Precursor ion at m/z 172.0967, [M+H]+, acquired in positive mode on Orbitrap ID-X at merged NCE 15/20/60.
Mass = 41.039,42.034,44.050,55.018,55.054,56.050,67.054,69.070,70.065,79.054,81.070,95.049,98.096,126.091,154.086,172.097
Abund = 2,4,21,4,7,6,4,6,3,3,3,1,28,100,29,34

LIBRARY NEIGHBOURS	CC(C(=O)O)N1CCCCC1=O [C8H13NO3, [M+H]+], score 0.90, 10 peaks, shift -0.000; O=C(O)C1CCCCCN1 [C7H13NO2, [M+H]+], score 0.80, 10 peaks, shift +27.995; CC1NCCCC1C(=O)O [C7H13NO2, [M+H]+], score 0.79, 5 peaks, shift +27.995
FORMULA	C8H13NO3
FRAGMENTS	154.086 C8H12NO2+, 126.091 C7H12NO+, 98.096 C6H12N+, 55.054 C4H7+, 44.050 C2H6N+
NEUTRAL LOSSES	H2O (water) to 154.086; CH2O2 (formic acid (or H2O + CO)) to 126.091
SMILES	O=C(O)CN1CCCCCC1=O
